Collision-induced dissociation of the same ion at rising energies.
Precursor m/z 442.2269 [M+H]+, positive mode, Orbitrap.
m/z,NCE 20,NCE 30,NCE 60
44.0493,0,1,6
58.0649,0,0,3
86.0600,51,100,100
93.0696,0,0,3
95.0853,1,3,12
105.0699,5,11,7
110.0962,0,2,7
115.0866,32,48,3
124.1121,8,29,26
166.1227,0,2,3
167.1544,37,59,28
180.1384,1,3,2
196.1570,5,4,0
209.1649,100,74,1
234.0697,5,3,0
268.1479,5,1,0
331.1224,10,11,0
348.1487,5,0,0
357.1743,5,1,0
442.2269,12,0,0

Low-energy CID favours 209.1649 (C12H21N2O+), whereas high-energy CID favours 86.0600 (C4H8NO+).
Fragment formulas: 331.1224 C16H19N4O2S+, 209.1649 C12H21N2O+, 167.1544 C10H19N2+, 124.1121 C8H14N+, 115.0866 C5H11N2O+, 105.0699 C8H9+, 95.0853 C7H11+, 86.0600 C4H8NO+. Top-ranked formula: C23H31N5O2S. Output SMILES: CC(=O)N1CCN(Cc2nnc(C(=O)NCc3ccc(C)cc3)s2)CC12CCCCC2.
